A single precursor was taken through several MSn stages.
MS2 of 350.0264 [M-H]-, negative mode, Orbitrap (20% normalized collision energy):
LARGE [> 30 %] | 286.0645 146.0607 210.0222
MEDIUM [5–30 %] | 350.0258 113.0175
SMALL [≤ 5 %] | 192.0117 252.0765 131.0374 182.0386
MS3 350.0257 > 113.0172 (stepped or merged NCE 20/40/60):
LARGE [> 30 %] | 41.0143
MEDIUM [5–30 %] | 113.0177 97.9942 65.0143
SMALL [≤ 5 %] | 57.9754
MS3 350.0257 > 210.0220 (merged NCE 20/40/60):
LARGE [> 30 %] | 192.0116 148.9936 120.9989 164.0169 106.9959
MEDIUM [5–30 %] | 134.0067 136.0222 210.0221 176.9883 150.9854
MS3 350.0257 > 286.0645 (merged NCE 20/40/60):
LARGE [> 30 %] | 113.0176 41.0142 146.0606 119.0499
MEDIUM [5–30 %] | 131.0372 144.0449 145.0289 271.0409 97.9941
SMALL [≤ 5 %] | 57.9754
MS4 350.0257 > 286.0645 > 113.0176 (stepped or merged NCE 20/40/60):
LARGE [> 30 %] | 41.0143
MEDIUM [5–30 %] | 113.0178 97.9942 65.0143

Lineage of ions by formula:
C14H12N3O4S2- -(C10H7NO4S)-> C4H5N2S-
C14H12N3O4S2- -(C5H4N2OS)-> C9H8NO3S-
C14H12N3O4S2- -(O2S)-> C14H12N3O2S- -(C10H7NO2)-> C4H5N2S-
Question: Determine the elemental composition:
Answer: C14H13N3O4S2
Question: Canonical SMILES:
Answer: Cc1cnc(NC(=O)C2=C(O)c3ccccc3S(=O)(=O)N2C)s1
Question: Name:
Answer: meloxicam
